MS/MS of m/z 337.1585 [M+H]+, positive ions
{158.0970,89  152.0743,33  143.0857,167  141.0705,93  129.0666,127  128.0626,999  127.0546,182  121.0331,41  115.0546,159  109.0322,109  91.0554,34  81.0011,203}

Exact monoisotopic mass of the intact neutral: 336.1508
Deduce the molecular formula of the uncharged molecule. C17H24N2O3S
Key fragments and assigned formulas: 158.0970 C11H12N+; 143.0857 C11H11+; 141.0705 C11H9+; 128.0626 C10H8+; 127.0546 C10H7+; 115.0546 C9H7+; 109.0322 C3H9O2S+; 81.0011 CH5O2S+
Assigned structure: CCS(=O)(=O)CCN(C)C(=O)NCC1C2Cc3ccccc3C12
Instrument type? Bruker timsTOF Pro 2
Collision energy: 60 eV
Collision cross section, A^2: 253.7
